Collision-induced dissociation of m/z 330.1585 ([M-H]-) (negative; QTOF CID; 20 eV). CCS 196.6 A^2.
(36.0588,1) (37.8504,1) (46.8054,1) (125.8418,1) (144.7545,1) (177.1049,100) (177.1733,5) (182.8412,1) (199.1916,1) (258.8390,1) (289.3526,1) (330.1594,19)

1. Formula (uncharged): C16H21N5O3
2. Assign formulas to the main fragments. 177.1049 C10H13N2O-
3. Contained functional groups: phenol; aniline nitrogen; urea; benzene ring; piperazine
4. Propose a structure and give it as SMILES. Cc1noc(CCNC(=O)N2CCN(c3ccccc3O)CC2)n1
5. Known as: 4-(2-hydroxyphenyl)-N-[2-(3-methyl-1,2,4-oxadiazol-5-yl)ethyl]piperazine-1-carboxamide
